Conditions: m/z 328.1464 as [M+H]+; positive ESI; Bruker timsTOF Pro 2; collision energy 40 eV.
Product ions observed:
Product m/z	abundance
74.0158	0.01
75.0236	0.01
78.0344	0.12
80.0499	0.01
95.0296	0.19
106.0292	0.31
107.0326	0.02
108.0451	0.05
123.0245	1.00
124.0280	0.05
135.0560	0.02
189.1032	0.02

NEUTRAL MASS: 327.1383
PRECURSOR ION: C18H19FN3O2+
FRAGMENTS: 123.0245 C7H4FO+, 106.0292 C6H4NO+, 95.0296 C6H4F+
FORMULA: C18H18FN3O2
RDBE: 11
GROUPS: amide, benzene ring, pyridine, piperidine, aryl fluoride
SMILES: O=C(c1cccnc1)N1CCC(NC(=O)c2ccc(F)cc2)CC1
NAME: 4-fluoro-N-[1-(pyridine-3-carbonyl)piperidin-4-yl]benzamide
